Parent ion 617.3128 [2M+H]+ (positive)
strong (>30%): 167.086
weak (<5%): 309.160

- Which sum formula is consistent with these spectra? C19H20N2O2
- Which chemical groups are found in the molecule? amide, lactam, benzene ring
- Propose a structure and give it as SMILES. O=C1CCCC(C(=O)NC(c2ccccc2)c2ccccc2)N1
- MS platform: Bruker timsTOF Pro 2
- CE: 40 eV
- CCS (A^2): 241.4
